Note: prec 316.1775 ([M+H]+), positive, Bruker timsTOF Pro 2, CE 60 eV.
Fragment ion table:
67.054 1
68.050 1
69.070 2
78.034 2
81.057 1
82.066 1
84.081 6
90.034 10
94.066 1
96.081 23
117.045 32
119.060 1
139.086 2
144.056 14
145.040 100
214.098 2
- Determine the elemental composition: C16H21N5O2
- Output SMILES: CNC(=O)CN1CCC(NC(=O)c2cn3ccccc3n2)CC1
- What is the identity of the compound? N-{1-[(methylcarbamoyl)methyl]piperidin-4-yl}imidazo[1,2-a]pyridine-2-carboxamide
